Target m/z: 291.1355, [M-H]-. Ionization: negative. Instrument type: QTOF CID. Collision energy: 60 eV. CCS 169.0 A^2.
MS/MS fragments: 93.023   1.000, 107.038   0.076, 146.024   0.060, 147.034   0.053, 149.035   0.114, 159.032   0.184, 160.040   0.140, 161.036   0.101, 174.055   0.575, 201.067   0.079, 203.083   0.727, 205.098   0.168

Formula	C15H20N2O4
Smiles	CC(C)Oc1cncc(C(=O)N2CCC(C(=O)O)CC2)c1
